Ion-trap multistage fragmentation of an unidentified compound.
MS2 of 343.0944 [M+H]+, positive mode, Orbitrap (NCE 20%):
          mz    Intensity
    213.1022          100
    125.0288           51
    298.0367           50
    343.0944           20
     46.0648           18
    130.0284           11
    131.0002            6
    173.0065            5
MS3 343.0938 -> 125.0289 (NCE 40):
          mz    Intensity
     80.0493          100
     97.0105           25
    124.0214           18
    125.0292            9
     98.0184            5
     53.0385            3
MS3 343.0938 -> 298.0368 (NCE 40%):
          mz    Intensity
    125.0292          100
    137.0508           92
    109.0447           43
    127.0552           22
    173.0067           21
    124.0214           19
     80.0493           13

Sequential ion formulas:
C17H16ClN4O2+ -(C2H7N)-> C15H9ClN3O2+
Which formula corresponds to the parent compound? C17H15ClN4O2. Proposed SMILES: N#Cc1cccc(C(=O)N2CCC(Oc3ncc(Cl)cn3)CC2)c1.
